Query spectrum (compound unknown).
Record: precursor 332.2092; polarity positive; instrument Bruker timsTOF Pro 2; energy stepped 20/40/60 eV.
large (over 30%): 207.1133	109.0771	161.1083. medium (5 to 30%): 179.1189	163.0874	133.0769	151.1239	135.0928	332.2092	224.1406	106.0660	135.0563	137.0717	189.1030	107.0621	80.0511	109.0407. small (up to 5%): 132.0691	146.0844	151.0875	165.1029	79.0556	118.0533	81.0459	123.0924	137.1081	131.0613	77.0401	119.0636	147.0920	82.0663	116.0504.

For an [M+H]+ ion, the uncharged species has mass 332.2092 - 1.0073 = 331.2019 Da.
Against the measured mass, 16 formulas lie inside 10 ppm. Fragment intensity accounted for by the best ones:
C14H26FN5O3 -0.1 ppm, 49%
C17H25N5O2 +3.3 ppm, 95%
C12H26ClN9 +5.9 ppm, 75%
C12H23F2N9 -7.6 ppm, 51%
C22H25N3 -8.8 ppm, 49%
In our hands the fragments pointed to C17H25N5O2: +3.3 ppm, RDBE 8.
Fragment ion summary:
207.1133 C11H15N2O2+, loss of C6H11N3
179.1189 C10H15N2O+, loss of C7H11N3O
163.0874 C9H11N2O+, loss of C8H15N3O
161.1083 C10H13N2+, loss of C7H13N3O2
109.0771 C6H9N2+, loss of C11H17N3O2
Our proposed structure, n1c(C(C)NC(=O)c2cn(CC)nc2C2CCOCC2)ccn1C, matches the formula C17H25N5O2.
